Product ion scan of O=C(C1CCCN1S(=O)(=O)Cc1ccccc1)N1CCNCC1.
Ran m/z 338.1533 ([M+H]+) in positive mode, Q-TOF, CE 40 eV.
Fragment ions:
strong (>30%): 91.055 [C7H7+] 160.113
medium (5-30%): 182.129 [C9H16N3O+]
weak (<5%): 102.038 [C4H8NS+] 115.033
Ion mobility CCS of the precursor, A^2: 173.1
